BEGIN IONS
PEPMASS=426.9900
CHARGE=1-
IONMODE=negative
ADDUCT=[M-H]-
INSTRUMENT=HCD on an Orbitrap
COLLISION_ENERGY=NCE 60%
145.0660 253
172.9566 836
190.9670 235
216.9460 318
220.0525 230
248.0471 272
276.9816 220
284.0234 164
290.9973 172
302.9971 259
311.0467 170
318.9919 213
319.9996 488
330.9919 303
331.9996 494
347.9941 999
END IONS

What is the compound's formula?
C19H15Cl3O5
Detected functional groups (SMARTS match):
lactone; phenol; benzene ring; aryl chloride
Assigned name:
Ustin
Tentative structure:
c1(O)c(C)c2c(c(C(C)=CC)c1Cl)Oc1c(Cl)c(O)c(Cl)c(C)c1C(=O)O2
